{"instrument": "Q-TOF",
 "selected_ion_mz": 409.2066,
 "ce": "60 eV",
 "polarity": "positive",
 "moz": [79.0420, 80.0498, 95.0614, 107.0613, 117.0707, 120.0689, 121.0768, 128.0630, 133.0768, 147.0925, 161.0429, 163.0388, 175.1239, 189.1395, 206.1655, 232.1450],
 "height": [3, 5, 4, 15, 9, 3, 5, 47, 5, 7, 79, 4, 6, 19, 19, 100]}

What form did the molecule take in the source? [M+H]+. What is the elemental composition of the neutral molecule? C23H28N4OS. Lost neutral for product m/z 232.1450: C10H11NS. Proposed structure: CC(NC(=O)NCCC1CCN(c2ccncc2)CC1)c1cc2ccccc2s1. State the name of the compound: 3-[1-(1-benzothiophen-2-yl)ethyl]-1-{2-[1-(pyridin-4-yl)piperidin-4-yl]ethyl}urea.
